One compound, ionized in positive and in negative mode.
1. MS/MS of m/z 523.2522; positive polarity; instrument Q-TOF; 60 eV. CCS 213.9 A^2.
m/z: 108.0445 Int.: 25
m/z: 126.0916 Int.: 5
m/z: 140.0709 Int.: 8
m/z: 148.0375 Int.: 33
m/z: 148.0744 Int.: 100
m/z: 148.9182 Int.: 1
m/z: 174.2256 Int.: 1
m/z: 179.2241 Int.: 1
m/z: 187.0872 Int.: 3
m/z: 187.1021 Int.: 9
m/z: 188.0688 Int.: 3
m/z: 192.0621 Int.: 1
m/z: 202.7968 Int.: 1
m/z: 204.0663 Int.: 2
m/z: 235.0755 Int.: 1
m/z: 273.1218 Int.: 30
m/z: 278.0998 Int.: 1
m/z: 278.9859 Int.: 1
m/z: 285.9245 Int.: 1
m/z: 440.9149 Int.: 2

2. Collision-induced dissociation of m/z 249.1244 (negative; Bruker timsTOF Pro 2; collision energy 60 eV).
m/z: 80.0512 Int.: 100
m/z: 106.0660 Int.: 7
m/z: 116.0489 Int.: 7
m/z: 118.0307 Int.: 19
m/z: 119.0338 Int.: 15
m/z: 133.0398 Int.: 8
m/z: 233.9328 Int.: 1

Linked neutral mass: 250.1315 from 523.2522 as [2M+Na]+, 250.1317 from 249.1244 as [M-H]-
Formula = C13H18N2O3
Fragments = from the [M-H]- precursor, 133.0398 C7H5N2O-, 118.0307 C7H4NO-, 106.0660 C7H8N-, 80.0512 C5H6N-
Smiles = CC(CN(C(=O)c1cccn1C)C1CC1)C(=O)O
Name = 3-[N-cyclopropyl-1-(1-methyl-1H-pyrrol-2-yl)formamido]-2-methylpropanoic acid
